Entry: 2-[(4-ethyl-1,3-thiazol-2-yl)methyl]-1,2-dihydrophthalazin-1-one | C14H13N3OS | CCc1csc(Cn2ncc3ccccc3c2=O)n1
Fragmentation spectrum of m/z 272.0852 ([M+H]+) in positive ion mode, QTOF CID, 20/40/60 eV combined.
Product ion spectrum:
70.996:5
85.011:17
86.019:11
93.058:3
99.027:16
126.038:94 <C6H8NS+>
132.045:5
159.056:8 <C9H7N2O+>
272.086:100 <C14H14N3OS+>
